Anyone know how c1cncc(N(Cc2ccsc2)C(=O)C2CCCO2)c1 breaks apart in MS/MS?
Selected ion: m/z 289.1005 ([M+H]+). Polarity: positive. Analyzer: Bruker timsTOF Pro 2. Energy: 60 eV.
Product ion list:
Tall (over 30%):
97.0111
Medium (5 to 30%):
121.0400	95.0607
Short (up to 5%):
133.0757	119.0611	96.0449	94.0528	78.0345	68.9799
Ion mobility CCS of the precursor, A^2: 168.4
